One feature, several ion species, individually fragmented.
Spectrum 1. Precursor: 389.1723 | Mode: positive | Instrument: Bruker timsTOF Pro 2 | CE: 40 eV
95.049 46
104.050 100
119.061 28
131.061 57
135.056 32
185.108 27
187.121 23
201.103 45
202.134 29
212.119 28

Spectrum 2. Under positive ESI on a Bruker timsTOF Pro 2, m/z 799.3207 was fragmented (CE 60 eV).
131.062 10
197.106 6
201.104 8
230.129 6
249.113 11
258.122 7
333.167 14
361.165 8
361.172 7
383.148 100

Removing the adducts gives 388.1650 from 389.1723 as [M+H]+, 388.1657 from 799.3207 as [2M+Na]+.
Predicted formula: C21H20N6O2. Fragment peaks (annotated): from the [2M+Na]+ precursor, 197.106 C13H13N2+, 131.062 C8H7N2+. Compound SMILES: O=C(Cn1nnc(-c2ccccc2)n1)N1c2ccccc2NC(=O)C12CCCC2.
